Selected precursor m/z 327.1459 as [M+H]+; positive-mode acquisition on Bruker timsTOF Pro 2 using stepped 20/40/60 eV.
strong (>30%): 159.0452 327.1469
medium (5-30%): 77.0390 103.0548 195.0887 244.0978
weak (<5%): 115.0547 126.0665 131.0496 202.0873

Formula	C17H18N4O3
Smiles	Cc1c(C(=O)N2CCOC(c3nncn3C)C2)oc2ccccc12
